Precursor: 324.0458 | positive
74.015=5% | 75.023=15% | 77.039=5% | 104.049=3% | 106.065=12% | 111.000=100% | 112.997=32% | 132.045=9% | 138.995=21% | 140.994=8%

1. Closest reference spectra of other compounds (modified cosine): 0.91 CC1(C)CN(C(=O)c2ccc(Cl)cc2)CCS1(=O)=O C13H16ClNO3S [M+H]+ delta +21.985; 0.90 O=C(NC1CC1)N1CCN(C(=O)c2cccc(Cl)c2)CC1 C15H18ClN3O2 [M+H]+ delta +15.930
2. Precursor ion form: [M+H]+
3. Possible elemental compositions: C12H8F2N5O2P (+0.5 ppm), C15H14ClNO3S (+0.7 ppm), C7H12F3N3O6S (-4.2 ppm), C8H11ClFN7O2S (+5.5 ppm), C21H9NOS (-6.1 ppm); 89 CHNOPSFCl formulas within 10 ppm
4. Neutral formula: C15H14ClNO3S
5. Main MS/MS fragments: 138.995 C7H4ClO+; 132.045 C8H6NO+; 111.000 C6H4Cl+; 106.065 C7H8N+; 75.023 C6H3+
6. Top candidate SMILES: CS(=O)(=O)Cc1ccccc1NC(=O)c1cccc(Cl)c1
7. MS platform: Bruker timsTOF Pro 2
8. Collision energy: 60 eV
9. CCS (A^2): 170.1
